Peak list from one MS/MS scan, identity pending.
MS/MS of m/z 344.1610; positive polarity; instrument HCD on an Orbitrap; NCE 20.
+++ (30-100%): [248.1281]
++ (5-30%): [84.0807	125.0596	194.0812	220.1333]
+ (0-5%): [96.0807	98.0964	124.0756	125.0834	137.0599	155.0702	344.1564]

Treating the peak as [M+H]+ leaves a neutral of 344.1610 - 1.0073 = 343.1537 Da.
Formula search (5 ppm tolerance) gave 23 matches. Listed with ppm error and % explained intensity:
C18H21N3O4 +1.5 ppm, 100%
C15H22FN3O5 -1.8 ppm, 100%
C16H26NO5P -3.3 ppm, 100%
C12H22N7O3P +4.5 ppm, 100%
Result: C18H21N3O4 (+1.5 ppm, RDBE 10). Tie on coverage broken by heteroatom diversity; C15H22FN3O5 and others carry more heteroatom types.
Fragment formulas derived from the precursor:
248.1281 C14H18NO3+, loss of C4H4N2O
220.1333 C13H18NO2+, loss of C5H4N2O2
194.0812 C10H12NO3+, loss of C8H10N2O
137.0599 C8H9O2+, loss of C10H13N3O2
125.0596 C7H9O2+, loss of C11H13N3O2
96.0807 C6H10N+, loss of C12H12N2O4
84.0807 C5H10N+, loss of C13H12N2O4; tetrahydropyridinium (piperidine type)
Bond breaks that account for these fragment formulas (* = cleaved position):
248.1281 *C1CCCN(C(=O)COc2ccccc2OC)C1
220.1333 *c1ccccc1OCC(=O)N1CCCC(*)C1
137.0599 *COc1ccccc1OC
125.0596 *Oc1ccccc1OC
We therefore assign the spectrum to COc1ccccc1OCC(=O)N1CCCC(Oc2ncccn2)C1, a compound of formula C18H21N3O4.
Some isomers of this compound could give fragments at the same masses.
